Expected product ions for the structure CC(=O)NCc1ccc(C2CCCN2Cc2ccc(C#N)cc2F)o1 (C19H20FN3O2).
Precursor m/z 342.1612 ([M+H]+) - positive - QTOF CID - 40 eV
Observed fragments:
strong (>30%): 121.0655 134.0409 [C8H5FN+]
medium (5-30%): 107.0500 133.0660 150.0923 163.0675 [C9H8FN2+] 255.1298 [C16H16FN2+]
weak (<5%): 189.0835 [C11H10FN2+]
